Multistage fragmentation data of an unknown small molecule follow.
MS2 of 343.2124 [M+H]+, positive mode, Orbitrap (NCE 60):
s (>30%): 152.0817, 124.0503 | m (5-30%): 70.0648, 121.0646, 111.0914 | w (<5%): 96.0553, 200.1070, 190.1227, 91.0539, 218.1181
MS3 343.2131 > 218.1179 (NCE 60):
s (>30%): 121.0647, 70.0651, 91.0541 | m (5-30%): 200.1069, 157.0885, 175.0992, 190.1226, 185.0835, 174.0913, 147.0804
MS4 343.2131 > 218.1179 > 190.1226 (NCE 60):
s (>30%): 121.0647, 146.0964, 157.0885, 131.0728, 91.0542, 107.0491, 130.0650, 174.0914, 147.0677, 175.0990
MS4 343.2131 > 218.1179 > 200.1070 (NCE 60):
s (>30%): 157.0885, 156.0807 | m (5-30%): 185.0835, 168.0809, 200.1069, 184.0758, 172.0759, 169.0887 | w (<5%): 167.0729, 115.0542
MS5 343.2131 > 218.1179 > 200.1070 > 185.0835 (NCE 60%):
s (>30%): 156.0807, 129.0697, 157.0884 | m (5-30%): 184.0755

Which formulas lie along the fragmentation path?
C19H27N4O2+ -(C6H11N3)-> C13H16NO2+ -(CO)-> C12H16NO+
C19H27N4O2+ -(C6H11N3)-> C13H16NO2+ -(H2O)-> C13H14NO+ -(CH3)-> C12H11NO+
1. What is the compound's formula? C19H26N4O2
2. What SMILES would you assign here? N(C(=O)N1CCCC1Cc1cccc(OC)c1)c1cc(CC)nn1C
